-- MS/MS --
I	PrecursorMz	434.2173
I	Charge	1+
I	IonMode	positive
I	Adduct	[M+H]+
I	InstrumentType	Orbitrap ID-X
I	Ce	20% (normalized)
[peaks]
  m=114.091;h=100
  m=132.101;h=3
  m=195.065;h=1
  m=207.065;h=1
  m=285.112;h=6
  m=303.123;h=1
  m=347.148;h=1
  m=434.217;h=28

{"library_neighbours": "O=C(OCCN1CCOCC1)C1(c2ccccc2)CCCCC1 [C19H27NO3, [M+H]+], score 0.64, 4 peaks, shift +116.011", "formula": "C23H31NO7", "precursor_ion": "C23H32NO7+", "smiles": "COc1c(C)c2c(c(O)c1CC=C(C)CCC(=O)OCCN1CCOCC1)C(=O)OC2", "name": "mycophenolate mofetil"}
